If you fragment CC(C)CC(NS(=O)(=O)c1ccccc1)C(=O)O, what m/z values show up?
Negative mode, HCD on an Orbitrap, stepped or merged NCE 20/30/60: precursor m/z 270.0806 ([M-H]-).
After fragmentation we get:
strong (>30%): 141.000 [C6H5O2S-] 156.011 [C6H6NO2S-] 270.079 [C12H16NO4S-] 63.962 [O2S-]
medium (5-30%): 92.050 [C6H6N-] 93.034 [C6H5O-]
weak (<5%): 79.980 [H2NO2S-] 78.973 [HNO2S-]
